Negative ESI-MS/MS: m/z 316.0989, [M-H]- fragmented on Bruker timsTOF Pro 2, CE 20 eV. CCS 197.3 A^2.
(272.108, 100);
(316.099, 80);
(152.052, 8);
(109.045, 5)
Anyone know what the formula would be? C17H16FNO4. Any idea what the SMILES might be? COCc1cc(NC(=O)c2cc(F)ccc2C)cc(C(=O)O)c1.
